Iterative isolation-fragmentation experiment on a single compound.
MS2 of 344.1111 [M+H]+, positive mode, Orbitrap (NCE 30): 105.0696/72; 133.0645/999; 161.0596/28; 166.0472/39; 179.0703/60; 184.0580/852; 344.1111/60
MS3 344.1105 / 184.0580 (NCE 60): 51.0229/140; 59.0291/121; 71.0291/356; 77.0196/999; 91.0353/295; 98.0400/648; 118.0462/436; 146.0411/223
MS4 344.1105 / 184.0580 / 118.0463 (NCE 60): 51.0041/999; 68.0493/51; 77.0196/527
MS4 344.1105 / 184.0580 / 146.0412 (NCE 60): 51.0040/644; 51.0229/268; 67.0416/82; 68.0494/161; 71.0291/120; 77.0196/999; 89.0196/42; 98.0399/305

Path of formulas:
C16H17F3NO4+, minus C10H8O2 gives C6H9F3NO2+, minus CH3FO2 gives C5H6F2N+
C16H17F3NO4+, minus C10H8O2 gives C6H9F3NO2+, minus FH3O gives C6H6F2NO+
1. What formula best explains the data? C16H16F3NO4
2. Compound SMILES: C1(C(=O)N2CCC(C(=O)O)(C(F)(F)F)C2)COc2ccccc2C1
